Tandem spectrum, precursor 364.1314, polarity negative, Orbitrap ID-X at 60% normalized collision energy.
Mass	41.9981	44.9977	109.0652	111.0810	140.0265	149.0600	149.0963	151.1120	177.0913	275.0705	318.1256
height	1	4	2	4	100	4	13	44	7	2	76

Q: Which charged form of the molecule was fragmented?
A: [M+HCOO]-
Q: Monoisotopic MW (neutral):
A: 319.1339
Q: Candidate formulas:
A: C14H20F3N3S (+0.6 ppm), C18H22ClNO2 (-2.2 ppm), C10H24Cl2FN5O (-3.1 ppm), C10H19FN7O2P (+3.2 ppm), C9H15F2N9O2 (+4.8 ppm); 21 CHNOPSFCl formulas within 5 ppm
Q: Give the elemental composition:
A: C18H22ClNO2
Q: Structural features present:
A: amide, ketone, benzene ring, aryl chloride
Q: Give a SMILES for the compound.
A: Cc1ccc(NC(=O)C23CCC(C)(C(=O)C2)C3(C)C)cc1Cl
Q: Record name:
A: N-(3-chloro-4-methylphenyl)-4,7,7-trimethyl-3-oxobicyclo[2.2.1]heptane-1-carboxamide
